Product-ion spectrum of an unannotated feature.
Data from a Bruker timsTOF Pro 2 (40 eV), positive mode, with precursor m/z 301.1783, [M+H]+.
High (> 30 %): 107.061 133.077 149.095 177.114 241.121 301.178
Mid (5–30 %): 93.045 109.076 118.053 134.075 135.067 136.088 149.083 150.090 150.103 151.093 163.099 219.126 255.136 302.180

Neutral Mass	300.1699
Precursor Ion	C15H21N6O+
Fragments	241.121 C12H13N6+; 177.114 C9H13N4+; 163.099 C8H11N4+; 150.103 C8H12N3+; 135.067 C6H7N4+; 133.077 C8H9N2+; 107.061 C6H7N2+; 93.045 C5H5N2+
Formula	C15H20N6O
Rdbe	9
Groups	aniline nitrogen, morpholine, pyrazole, pyrimidine
Smiles	Cn1cc(C2CN(c3cc(NC4CC4)ncn3)CCO2)cn1
